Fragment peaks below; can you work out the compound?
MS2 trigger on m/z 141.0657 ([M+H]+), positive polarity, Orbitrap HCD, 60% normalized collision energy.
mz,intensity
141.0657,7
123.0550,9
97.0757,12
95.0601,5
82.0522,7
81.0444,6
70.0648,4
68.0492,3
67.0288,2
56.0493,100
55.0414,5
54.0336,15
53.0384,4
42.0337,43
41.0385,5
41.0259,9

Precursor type [M+H]+; M(neutral) = 141.0657 - 1.0073 = 140.0584 Da.
Unambiguously C6H8N2O2: the only formula within 5 ppm (-1.1 ppm, RDBE 4).
Annotated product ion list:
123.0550 C6H7N2O+, loss of water (H2O)
97.0757 C5H9N2+, loss of carbon dioxide (CO2)
95.0601 C5H7N2+, loss of formic acid (or H2O + CO) (CH2O2)
82.0522 C4H6N2+, loss of C2H3O2
81.0444 C4H5N2+, loss of C2H4O2
Identity: 1,5-Dimethyl-1H-pyrazole-4-carboxylic acid, C6H8N2O2, structure n1cc(C(=O)O)c(C)n1C.
